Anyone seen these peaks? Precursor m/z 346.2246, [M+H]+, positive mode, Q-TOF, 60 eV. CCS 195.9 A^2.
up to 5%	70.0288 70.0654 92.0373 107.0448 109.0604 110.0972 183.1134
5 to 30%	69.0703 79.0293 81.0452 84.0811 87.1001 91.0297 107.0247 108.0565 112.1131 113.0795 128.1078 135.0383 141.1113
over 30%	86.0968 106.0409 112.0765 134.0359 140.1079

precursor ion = C18H28N5O2+
fragments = 140.1079 C8H14NO+, 134.0359 C6H4N3O+, 112.0765 C6H10NO+, 106.0409 C5H4N3+, 86.0968 C5H12N+
formula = C18H27N5O2
smiles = CC(C)(C)n1cc(C#N)cc1NC(=O)NCCC(=O)N1CCCCC1
